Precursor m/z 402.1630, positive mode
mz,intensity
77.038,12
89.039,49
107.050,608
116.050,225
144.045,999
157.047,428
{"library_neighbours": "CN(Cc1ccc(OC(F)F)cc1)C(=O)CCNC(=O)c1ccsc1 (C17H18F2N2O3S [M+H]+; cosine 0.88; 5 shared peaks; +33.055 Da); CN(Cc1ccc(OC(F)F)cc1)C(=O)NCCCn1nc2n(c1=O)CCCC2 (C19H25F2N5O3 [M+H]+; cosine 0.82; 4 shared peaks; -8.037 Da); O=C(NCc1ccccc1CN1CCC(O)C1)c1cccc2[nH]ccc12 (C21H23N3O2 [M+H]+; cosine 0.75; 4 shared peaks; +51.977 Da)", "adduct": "[M+H]+", "candidate_formulas": "C21H21F2N3O3 (+1.6 ppm), C23H28ClNOS (-5.7 ppm), C16H24FN5O4S (+6.0 ppm); 116 CHNOPSFCl formulas within 10 ppm", "formula": "C21H21F2N3O3", "rdbe": "12", "groups": "amide; benzene ring; indole", "smiles": "CN(Cc1ccc(OC(F)F)cc1)C(=O)CCNC(=O)c1c[nH]c2ccccc12", "instrument": "Bruker timsTOF Pro 2", "collision_energy": "60 eV", "ccs": "198.9"}
